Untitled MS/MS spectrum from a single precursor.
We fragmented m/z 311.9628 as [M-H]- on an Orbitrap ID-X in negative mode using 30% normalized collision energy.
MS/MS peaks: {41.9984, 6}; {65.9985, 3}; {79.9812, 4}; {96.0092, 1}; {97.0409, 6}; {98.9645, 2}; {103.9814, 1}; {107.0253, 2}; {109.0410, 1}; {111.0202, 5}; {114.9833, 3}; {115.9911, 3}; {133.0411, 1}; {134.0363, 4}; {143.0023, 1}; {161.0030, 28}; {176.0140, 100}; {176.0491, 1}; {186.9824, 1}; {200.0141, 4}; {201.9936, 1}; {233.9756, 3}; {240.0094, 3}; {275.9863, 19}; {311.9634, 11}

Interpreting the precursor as [M-H]- gives M = 311.9628 + 1.0073, i.e. 312.9701 Da.
Q: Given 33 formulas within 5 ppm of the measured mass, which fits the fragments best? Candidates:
C7H7Cl2FN5O2P +0.7 ppm, 94%
C8H9Cl2N3O4S +3.2 ppm, 99%
C7H9ClN3O5PS +3.7 ppm, 98%
C5H11ClF2N3O2PS2 +4.4 ppm, 95%
Parsimony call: C8H9Cl2N3O4S (+3.2 ppm, RDBE 5) beats C7H9ClN3O5PS, which covers the fragments equally but needs more heteroatom kinds.
Taking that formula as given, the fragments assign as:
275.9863 C8H7ClN3O4S-, loss of hydrogen chloride (ClH)
200.0141 C6H6N3O3S-, loss of C2H2Cl2O
176.0140 C4H6N3O3S-, loss of C4H2Cl2O
161.0030 C4H5N2O3S-, loss of C4H3Cl2NO
115.9911 C4H3ClNO-, loss of C4H5ClN2O3S
97.0409 C4H5N2O-, loss of C4H3Cl2NO3S
79.9812 H2NO2S-, loss of C8H6Cl2N2O2
41.9984 CNO-, loss of C7H8Cl2N2O3S; cyanate
Bond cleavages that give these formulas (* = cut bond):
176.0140 *NS(=O)(=O)c1c(N)noc1C
161.0030 *S(=O)(=O)c1c(N)noc1C
97.0409 *c1c(N)noc1C
79.9812 *NS(*)(=O)=O
Formula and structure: C8H9Cl2N3O4S; Cc1onc(N)c1S(=O)(=O)NC(=O)C1CC1(Cl)Cl
The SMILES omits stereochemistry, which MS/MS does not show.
